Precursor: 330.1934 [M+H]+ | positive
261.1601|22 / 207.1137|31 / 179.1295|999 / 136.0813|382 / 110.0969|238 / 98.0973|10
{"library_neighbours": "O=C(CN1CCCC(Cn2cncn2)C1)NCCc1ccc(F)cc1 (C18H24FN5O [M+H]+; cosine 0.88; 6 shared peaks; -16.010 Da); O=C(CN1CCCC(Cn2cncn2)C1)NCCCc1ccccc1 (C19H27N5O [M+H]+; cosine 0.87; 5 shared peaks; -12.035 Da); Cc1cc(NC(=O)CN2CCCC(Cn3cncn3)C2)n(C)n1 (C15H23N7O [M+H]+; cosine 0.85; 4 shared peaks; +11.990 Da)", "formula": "C17H23N5O2", "precursor_ion": "C17H24N5O2+", "smiles": "c1cc(NC(=O)CN2CCCC(Cn3cncn3)C2)ccc1OC", "name": "N-(4-methoxyphenyl)-2-{3-[(1H-1,2,4-triazol-1-yl)methyl]piperidin-1-yl}acetamide", "instrument": "Bruker timsTOF Pro 2", "collision_energy": "40 eV", "ccs": "183.6"}
